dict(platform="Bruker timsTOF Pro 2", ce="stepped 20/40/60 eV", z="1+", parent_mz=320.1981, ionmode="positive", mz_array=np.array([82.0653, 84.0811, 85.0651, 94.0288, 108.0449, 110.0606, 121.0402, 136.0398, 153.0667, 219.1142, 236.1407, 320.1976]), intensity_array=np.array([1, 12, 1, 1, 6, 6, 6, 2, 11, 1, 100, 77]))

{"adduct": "[M+H]+", "candidate_formulas": "C17H25N3O3 (+3.9 ppm), C17H25F4N (-4.7 ppm), C12H26ClN7O (+6.5 ppm), C14H29N3O3S (-6.7 ppm), C10H22FN9O2 (+8.7 ppm); 18 CHNOPSFCl formulas within 10 ppm", "formula": "C17H25N3O3", "smiles": "CC(C)CC(=O)N1CCC(NC(=O)c2cccc(=O)n2C)CC1"}
